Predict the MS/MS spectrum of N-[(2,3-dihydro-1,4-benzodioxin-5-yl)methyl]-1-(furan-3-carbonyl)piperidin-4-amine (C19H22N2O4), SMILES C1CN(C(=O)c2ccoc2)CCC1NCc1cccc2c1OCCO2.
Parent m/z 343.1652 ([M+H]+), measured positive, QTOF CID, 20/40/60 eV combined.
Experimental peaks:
77.039 10
91.055 4
93.070 3
103.055 4
105.034 6
121.065 3
149.060 100
243.066 3
343.166 8
